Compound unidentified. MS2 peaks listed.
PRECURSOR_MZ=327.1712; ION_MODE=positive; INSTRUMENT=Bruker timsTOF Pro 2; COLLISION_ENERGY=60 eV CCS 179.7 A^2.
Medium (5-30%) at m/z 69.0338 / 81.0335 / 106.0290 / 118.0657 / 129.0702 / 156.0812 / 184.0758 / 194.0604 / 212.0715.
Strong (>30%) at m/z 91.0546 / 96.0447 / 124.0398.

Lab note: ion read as [M+H]+, so M = 327.1712 - 1.0073 = 326.1639 Da.
Candidate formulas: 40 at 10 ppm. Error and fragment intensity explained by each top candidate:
C16H23FN2O4 -0.8 ppm, 78%
C19H22N2O3 +2.7 ppm, 100%
C14H23ClN6O +5.3 ppm, 87%
C13H23N6O2P +5.9 ppm, 86%
C12H19FN8O2 +7.4 ppm, 96%
Best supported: C19H22N2O3, mass error +2.7 ppm, RDBE 10.
Fragment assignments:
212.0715 C13H10NO2+, loss of C6H13NO
124.0398 C6H6NO2+, loss of C13H17NO
118.0657 C8H8N+, loss of C11H15NO3
96.0447 C5H6NO+, loss of C14H17NO2
91.0546 C7H7+, loss of C12H16N2O3; benzyl/tropylium
Proposed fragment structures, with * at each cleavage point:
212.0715 *c1occc1CN1C(=O)Cc2ccccc21
124.0398 *Cc1ccoc1C(=O)N*
91.0546 *Cc1ccccc1*
Output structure c1cc(CN2C(=O)Cc3ccccc32)c(C(=O)NC(C)C(C)C)o1, formula C19H22N2O3.
